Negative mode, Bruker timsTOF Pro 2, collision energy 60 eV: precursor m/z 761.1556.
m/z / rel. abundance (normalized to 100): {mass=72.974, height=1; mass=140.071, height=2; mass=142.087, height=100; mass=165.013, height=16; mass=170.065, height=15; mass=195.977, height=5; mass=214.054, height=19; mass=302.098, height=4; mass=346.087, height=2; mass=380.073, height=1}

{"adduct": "[2M-H]-", "formula": "C16H19N3O4S2", "fragments": "214.054 C9H12NO3S-; 170.065 C8H12NOS-; 165.013 C7H5N2OS-; 142.087 C7H12NO2-", "smiles": "CC1CCC(C(=O)O)CN1C(=O)CSCc1cc(=O)n2ccsc2n1"}
